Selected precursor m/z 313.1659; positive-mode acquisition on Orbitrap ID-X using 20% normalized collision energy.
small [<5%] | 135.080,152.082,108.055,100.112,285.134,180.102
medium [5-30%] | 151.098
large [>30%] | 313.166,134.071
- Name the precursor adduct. [M+H]+
- what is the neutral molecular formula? C17H20N4O2
- Which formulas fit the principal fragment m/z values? 151.098 C7H11N4+, 135.080 C9H11O+, 134.071 C7H8N3+
- Elucidated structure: CCOc1ccc(CC(=O)NC2CN(c3cnccn3)C2)cc1
- Annotated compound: 2-(4-ethoxyphenyl)-N-[1-(pyrazin-2-yl)azetidin-3-yl]acetamide
